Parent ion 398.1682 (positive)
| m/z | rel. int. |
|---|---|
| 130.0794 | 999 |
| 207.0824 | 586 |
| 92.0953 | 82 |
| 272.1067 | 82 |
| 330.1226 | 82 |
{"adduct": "[M+H]+", "neutral_mass": "397.1613", "formula": "C19H22F3N3O3", "smiles": "O=C(NC1CCN(C(=O)C2CC(=O)N(CC(F)(F)F)C2)CC1)c1ccccc1", "instrument": "Bruker timsTOF Pro 2", "collision_energy": "60 eV", "ccs": "195.3"}
